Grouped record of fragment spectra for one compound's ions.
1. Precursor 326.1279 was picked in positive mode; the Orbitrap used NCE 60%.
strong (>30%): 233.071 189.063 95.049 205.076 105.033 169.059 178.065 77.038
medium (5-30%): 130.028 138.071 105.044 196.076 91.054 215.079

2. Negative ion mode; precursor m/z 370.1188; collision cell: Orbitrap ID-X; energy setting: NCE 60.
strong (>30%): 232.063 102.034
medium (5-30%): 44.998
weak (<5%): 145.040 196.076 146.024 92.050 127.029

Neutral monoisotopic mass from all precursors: 325.1206 from 326.1279 as [M+H]+; 325.1206 from 370.1188 as [M+HCOO]-.
What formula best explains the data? C21H15N3O. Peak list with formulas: from the [M+HCOO]- precursor, 232.063 C15H8N2O-, 196.076 C13H10NO-, 145.040 C8H5N2O-, 102.034 C7H4N-. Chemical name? 2-[(4-cyanobenzylidene)amino]-N-phenylbenzamide. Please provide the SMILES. N#Cc1ccc(C=Nc2ccccc2C(=O)Nc2ccccc2)cc1.
